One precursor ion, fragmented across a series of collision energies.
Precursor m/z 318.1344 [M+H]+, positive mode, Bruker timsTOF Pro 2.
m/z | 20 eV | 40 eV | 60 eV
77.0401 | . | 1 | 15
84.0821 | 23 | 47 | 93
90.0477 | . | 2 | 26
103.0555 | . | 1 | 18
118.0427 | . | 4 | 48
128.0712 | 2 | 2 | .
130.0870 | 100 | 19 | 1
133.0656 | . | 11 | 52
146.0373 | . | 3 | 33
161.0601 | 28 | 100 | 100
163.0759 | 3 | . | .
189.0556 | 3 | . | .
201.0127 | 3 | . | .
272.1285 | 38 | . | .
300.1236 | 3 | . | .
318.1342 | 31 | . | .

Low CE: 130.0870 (C6H12NO2+) most intense. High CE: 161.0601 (C10H9O2+) most intense.
Which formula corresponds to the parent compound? C17H19NO5
Compound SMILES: C1(C(=O)O)CCCCN1C(=O)Cc1coc2cc(OC)ccc12
